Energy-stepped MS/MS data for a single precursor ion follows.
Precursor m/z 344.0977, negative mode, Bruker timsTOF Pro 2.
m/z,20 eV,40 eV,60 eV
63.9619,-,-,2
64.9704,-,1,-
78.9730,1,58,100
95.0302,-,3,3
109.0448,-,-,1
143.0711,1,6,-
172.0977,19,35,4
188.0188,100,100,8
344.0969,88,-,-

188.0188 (C7H7FNO2S-) rules the low-energy spectrum, and 78.9730 (HNO2S-) rules the high-energy one.
ADDUCT	[M-H]-
FRAGMENTS	188.0188 C7H7FNO2S-; 172.0977 C8H14NO3-; 78.9730 HNO2S-
FORMULA	C15H20FNO5S
SMILES	O=C(O)C(CNS(=O)(=O)Cc1cccc(F)c1)C1CCOCC1
